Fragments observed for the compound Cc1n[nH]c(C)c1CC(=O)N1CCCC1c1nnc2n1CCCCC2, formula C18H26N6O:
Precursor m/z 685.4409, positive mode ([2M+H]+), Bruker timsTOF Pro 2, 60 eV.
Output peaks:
- MAJOR: 138.103	343.225
- MODERATE: 190.134	207.161
- MINOR: 137.072
CCS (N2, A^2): 256.3
